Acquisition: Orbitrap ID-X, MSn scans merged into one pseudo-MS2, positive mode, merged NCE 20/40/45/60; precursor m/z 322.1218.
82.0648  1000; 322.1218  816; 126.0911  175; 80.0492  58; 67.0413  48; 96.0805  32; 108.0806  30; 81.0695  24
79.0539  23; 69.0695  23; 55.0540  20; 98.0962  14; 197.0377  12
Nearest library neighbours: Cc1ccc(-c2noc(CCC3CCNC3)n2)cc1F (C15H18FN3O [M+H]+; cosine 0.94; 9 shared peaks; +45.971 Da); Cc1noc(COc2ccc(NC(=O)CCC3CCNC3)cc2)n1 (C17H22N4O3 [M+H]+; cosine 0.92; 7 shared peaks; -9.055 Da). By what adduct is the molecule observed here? [M+H]+. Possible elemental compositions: C15H19N3O3S (-0.6 ppm), C12H23ClF3NOS (+1.3 ppm), C11H23F3NO2PS (+1.9 ppm), C9H20N7O2PS (+2.6 ppm); 28 CHNOPSFCl formulas within 5 ppm. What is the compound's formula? C15H19N3O3S. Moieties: sulfone; secondary amine; benzene ring; pyrrolidine. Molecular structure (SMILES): CS(=O)(=O)c1ccc(-c2noc(CCC3CCNC3)n2)cc1.
